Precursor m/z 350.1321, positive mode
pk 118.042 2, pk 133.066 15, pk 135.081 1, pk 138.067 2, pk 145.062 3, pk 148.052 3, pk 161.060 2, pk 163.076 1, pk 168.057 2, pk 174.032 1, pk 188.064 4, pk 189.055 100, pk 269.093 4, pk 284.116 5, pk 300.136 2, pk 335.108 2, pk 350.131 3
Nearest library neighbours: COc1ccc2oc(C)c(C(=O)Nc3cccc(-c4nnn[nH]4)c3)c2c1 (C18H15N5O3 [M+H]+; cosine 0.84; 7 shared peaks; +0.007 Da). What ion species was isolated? [M+H]+. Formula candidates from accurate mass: C20H19N3OS (-0.2 ppm), C17H17F2N3O3 (+2.9 ppm), C14H19ClF3N5 (-9.4 ppm); 77 CHNOPSFCl formulas within 10 ppm. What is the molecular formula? C17H17F2N3O3. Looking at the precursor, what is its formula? C17H18F2N3O3+. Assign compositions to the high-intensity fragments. 269.093 C15H13N2O3+, 189.055 C11H9O3+, 188.064 C7H8F2N3O+. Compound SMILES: COc1ccc2oc(C(=O)Nc3c(C)nn(C(F)F)c3C)c(C)c2c1. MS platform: Bruker timsTOF Pro 2. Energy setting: 40 eV. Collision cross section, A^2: 188.3.
